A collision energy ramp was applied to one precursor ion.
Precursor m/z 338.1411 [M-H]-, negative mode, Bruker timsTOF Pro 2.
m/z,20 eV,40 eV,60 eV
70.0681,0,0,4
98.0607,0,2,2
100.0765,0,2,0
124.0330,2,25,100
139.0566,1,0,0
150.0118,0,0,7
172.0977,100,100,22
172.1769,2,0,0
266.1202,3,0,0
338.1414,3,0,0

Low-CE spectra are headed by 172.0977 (C8H14NO3-); high-CE spectra are headed by 124.0330 (C7H5FO-).
Annotated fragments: 172.0977 C8H14NO3-; 124.0330 C7H5FO-. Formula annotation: C17H22FNO5. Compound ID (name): 3-[2-(3-fluoro-4-methoxyphenyl)-N-[(oxolan-2-yl)methyl]acetamido]propanoic acid. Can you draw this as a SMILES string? COc1ccc(CC(=O)N(CCC(=O)O)CC2CCCO2)cc1F.
